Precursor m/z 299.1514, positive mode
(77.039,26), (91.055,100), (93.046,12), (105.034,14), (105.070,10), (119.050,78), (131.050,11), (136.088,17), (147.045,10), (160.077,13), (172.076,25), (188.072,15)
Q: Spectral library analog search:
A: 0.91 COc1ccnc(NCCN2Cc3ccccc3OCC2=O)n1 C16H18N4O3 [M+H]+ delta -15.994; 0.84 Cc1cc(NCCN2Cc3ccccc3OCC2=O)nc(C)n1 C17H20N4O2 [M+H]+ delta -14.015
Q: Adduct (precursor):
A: [M+H]+
Q: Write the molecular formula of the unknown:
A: C16H18N4O2
Q: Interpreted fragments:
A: 188.072 C11H10NO2+; 172.076 C11H10NO+; 160.077 C10H10NO+; 136.088 C7H10N3+; 119.050 C8H7O+; 105.034 C7H5O+; 91.055 C7H7+; 77.039 C6H5+
Q: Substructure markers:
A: 91.055 = benzyl/tropylium; 77.039 = phenyl
Q: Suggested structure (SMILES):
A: Cc1ccnc(NCCN2Cc3ccccc3OCC2=O)n1
Q: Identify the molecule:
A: 4-{2-[(4-methylpyrimidin-2-yl)amino]ethyl}-2,3,4,5-tetrahydro-1,4-benzoxazepin-3-one
Q: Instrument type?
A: Bruker timsTOF Pro 2
Q: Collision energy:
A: 60 eV
Q: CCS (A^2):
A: 168.5
